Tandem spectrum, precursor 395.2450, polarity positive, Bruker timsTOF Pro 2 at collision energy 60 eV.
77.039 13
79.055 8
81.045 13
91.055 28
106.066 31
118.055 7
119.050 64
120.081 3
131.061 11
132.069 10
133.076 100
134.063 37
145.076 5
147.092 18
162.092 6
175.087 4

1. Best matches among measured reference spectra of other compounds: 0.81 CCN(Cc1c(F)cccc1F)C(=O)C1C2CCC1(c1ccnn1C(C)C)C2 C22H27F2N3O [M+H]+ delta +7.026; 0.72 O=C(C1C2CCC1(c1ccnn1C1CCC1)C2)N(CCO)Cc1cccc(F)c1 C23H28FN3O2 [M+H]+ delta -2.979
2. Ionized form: [M+H]+
3. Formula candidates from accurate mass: C10H29F3N10O3 (+0.3 ppm), C17H36Cl2N6 (-0.3 ppm), C23H30N4O2 (+2.1 ppm), C18H31ClN8 (+4.3 ppm), C21H40Cl2O2 (-7.1 ppm); 46 CHNOPSFCl formulas within 10 ppm
4. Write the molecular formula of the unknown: C23H30N4O2
5. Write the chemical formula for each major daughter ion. 133.076 C8H9N2+, 119.050 C8H7O+, 106.066 C7H8N+
6. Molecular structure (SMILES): CC(C)n1nccc1C12CCC(C1)C2C(=O)NCc1cccc(C(=O)N(C)C)c1
